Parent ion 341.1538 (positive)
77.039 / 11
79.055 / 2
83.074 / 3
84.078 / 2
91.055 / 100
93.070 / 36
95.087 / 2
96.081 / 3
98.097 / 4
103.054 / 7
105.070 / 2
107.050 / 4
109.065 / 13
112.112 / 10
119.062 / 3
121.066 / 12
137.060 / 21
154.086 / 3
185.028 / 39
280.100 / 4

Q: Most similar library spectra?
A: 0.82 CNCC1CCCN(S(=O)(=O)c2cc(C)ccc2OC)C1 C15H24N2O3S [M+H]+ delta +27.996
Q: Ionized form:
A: [M+H]+
Q: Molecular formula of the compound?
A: C16H24N2O4S
Q: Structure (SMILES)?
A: c1c(C)ccc(OC)c1S(=O)(=O)N1CCCC(CC(N)=O)CC1
Q: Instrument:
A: Bruker timsTOF Pro 2
Q: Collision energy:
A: 40 eV
Q: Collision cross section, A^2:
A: 175.0
